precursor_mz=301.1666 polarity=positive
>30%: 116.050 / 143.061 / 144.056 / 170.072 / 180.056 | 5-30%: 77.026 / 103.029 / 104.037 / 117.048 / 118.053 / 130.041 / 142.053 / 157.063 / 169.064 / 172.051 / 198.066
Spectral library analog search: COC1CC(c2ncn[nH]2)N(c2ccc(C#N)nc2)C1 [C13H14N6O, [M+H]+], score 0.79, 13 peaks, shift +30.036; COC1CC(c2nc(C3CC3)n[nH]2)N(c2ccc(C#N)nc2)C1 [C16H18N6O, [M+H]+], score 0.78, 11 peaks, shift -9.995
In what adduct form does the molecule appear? [M+H]+
Which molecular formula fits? C16H20N4O2
Molecular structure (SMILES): COC1CC(C(=O)N2CCCC2)N(c2ccc(C#N)nc2)C1
Instrument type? Bruker timsTOF Pro 2
Collision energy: 60 eV
CCS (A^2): 174.1
